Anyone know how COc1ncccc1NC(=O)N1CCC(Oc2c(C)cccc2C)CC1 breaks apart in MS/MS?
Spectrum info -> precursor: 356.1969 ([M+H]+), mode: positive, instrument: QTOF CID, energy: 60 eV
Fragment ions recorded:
# m/z	相対強度
91.0297	10
92.0373	16
95.0607	7
119.0246	12
123.0558	13
136.0275	100
151.0509	46
